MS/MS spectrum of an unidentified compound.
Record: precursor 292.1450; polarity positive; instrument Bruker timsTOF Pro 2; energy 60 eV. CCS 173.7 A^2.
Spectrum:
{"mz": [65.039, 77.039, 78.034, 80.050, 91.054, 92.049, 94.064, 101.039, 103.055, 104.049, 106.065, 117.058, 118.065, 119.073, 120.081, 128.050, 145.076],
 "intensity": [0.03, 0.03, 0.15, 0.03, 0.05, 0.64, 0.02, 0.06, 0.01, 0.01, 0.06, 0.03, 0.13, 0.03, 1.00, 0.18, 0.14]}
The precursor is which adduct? [M+H]+
State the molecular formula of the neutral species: C18H17N3O
Which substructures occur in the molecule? amide, benzene ring, pyridine
Structure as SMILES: O=C(CCCc1ccccn1)Nc1cnc2ccccc2c1
Name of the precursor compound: 4-(pyridin-2-yl)-N-(quinolin-3-yl)butanamide
